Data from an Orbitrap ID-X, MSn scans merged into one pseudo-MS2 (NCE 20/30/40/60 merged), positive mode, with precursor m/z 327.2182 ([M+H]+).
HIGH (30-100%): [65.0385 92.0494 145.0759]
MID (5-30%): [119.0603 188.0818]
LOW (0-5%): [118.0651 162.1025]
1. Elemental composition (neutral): C19H26N4O
2. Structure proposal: CC(NC(=O)NC1CCC2CCCC2C1)c1nc2ccccc2[nH]1
